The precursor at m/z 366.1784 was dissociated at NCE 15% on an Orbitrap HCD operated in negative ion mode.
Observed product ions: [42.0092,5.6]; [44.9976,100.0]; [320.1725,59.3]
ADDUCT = [M+HCOO]-
CANDIDATE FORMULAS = C15H23N5O3 (+0.3 ppm), C13H25F2N5S (+1.0 ppm), C12H24FN5O4 (-3.2 ppm); 9 CHNOPSFCl formulas within 5 ppm
FORMULA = C15H23N5O3
FRAGMENTS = 320.1725 C15H22N5O3-
SMILES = CCCCn1nnnc1NCc1ccc(OC)c(OC)c1OC
